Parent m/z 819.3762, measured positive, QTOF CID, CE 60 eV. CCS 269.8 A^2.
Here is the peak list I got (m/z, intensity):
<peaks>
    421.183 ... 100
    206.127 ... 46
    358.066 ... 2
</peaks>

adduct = [2M+Na]+
neutral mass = 398.1930
formula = C19H25F3N4O2
precursor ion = C38H50F6N8NaO4+
fragments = 206.127 C9H17N3NaO+
smiles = O=C(NCc1ccccc1CC(F)(F)F)N1CCC(N2CCCNC2=O)CC1
